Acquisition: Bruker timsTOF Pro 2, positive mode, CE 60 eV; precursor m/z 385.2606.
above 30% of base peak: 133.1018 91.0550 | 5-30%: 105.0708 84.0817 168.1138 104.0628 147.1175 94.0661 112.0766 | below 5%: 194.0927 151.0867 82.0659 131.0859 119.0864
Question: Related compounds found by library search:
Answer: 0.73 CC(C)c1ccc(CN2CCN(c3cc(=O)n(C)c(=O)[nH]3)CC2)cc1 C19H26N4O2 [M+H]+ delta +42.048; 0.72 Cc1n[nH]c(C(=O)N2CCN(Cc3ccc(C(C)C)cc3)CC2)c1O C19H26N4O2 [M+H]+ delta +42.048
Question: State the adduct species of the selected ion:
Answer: [M+H]+
Question: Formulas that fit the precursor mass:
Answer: C22H32N4O2 (+2.1 ppm), C21H37ClN2O2 (-2.7 ppm), C17H32F4N4O (+5.5 ppm), C15H37FN6S2 (+7.3 ppm); 38 CHNOPSFCl formulas within 10 ppm
Question: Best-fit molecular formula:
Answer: C22H32N4O2
Question: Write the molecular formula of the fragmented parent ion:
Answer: C22H33N4O2+
Question: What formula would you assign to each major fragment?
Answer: 168.1138 C8H14N3O+, 133.1018 C10H13+, 105.0708 C8H9+, 91.0550 C7H7+, 84.0817 C5H10N+
Question: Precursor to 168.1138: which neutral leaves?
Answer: C14H19NO
Question: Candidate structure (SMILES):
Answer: CCCc1ccc(C(NC(=O)N2CCC(c3nc(C)no3)CC2)C(C)C)cc1
